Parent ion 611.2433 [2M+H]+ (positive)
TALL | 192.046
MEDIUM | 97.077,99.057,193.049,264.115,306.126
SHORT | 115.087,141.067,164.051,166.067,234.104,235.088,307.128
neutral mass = 305.1176
formula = C15H16FN3O3
fragments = 99.057 C4H7N2O+, 97.077 C5H9N2+
smiles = COc1ccc(F)c2[nH]c(C(=O)N3CCNC(=O)CC3)cc12
instrument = Bruker timsTOF Pro 2
collision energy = 40 eV
ccs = 222.7
